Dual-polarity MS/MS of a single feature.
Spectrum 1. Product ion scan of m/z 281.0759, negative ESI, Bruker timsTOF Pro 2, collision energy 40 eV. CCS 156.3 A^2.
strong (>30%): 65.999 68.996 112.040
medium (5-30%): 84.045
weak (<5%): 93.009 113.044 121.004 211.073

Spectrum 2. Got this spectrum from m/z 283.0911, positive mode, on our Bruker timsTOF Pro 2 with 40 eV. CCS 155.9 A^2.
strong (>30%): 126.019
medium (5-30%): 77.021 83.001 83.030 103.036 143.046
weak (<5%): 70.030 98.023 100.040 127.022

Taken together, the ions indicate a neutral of 282.0832 from 281.0759 as [M-H]-; 282.0838 from 283.0911 as [M+H]+.
FORMULA	C10H13F3N2O4
FRAGMENTS	from the [M+H]+ precursor, 126.019 C5H4NO3+; 103.036 C5H5F2+; 98.023 C4H4NO2+; 83.030 C2H5F2O+; 70.030 C3H4NO+
SMILES	CCC(NC(=O)c1cc(OC)no1)C(O)C(F)(F)F
